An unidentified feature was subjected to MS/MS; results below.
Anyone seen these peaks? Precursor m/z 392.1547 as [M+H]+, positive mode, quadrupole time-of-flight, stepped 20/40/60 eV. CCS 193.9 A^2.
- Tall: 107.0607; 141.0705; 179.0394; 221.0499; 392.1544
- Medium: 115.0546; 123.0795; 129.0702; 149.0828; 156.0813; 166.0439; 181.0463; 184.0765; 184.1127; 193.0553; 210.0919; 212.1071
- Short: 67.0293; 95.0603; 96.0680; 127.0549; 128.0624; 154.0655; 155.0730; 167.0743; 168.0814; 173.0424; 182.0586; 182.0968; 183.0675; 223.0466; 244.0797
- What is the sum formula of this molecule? C21H21N5OS
- Enter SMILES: CCN(C(=O)CSc1nnc2nc(C)cc(C)n12)c1cccc2ccccc12
- Compound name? 2-({5,7-dimethyl-[1,2,4]triazolo[4,3-a]pyrimidin-3-yl}sulfanyl)-N-ethyl-N-(naphthalen-1-yl)acetamide
